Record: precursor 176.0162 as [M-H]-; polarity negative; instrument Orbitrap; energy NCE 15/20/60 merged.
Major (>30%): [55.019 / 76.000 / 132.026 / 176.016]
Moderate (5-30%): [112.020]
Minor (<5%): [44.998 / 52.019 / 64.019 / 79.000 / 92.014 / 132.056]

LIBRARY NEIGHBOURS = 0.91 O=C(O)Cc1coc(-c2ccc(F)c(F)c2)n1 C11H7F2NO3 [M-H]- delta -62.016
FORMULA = C6H5F2NO3
SMILES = O=C(O)Cc1coc(C(F)F)n1
